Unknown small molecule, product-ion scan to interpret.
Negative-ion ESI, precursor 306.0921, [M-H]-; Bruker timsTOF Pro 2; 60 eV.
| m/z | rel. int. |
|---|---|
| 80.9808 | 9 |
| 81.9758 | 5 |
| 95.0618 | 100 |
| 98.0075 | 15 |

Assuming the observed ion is [M-H]-, M is 306.0921 + 1.0073 = 307.0994 Da.
Mass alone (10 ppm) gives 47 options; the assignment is C14H17N3O3S, error +1.0 ppm, RDBE 8.
Fragment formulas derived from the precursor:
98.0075 C4H4NS-, loss of C10H12N2O3
95.0618 C5H7N2-, loss of C9H9NO3S
80.9808 C4HS-, loss of C10H15N3O3
Bond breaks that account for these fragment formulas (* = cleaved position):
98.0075 *Nc1cc(*)cs1
95.0618 *n1nc(C)cc1C
80.9808 *c1csc(*)c1
The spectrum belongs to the C14H17N3O3S compound Cc1cc(C)n(C(C)CC(=O)Nc2cc(C(=O)O)cs2)n1.
Isomers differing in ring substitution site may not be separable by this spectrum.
